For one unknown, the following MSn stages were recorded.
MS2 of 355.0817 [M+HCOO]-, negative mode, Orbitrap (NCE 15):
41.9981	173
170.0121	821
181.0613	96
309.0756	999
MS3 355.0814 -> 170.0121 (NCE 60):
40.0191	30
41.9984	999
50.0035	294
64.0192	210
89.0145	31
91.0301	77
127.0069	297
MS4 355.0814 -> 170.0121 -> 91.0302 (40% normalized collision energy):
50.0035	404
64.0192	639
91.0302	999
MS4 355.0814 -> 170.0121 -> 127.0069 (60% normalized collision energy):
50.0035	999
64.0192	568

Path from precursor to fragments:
C14H16ClN4O5- -(C8H11NO4)-> C6H5ClN3O- -(CH2ClNO)-> C5H3N2-
C14H16ClN4O5- -(C8H11NO4)-> C6H5ClN3O- -(CHNO)-> C5H4ClN2-
Question: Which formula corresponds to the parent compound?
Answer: C13H15ClN4O3
Question: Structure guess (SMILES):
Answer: CC(C)N1C(=O)CC(NC(=O)Nc2cncc(Cl)c2)C1=O
